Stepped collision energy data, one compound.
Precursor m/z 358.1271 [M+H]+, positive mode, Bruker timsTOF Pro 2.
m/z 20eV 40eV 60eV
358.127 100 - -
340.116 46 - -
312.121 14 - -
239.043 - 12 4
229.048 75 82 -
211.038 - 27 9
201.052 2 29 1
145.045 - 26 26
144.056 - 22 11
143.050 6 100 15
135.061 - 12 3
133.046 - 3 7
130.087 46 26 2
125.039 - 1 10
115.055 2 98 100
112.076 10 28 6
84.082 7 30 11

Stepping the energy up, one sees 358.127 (C17H19F3NO4+) lose its lead to 115.055 (C9H7+).
fragments: 340.116 C17H17F3NO3+, 312.121 C16H17F3NO2+, 229.048 C11H8F3O2+, 211.038 C11H6F3O+, 201.052 C10H8F3O+, 130.087 C6H12NO2+, 115.055 C9H7+, 112.076 C6H10NO+
formula: C17H18F3NO4
smiles: C(=O)(C1CC1c1ccccc1OC(F)(F)F)N1CCCC(C(=O)O)C1
name: 1-{2-[2-(trifluoromethoxy)phenyl]cyclopropanecarbonyl}piperidine-3-carboxylic acid
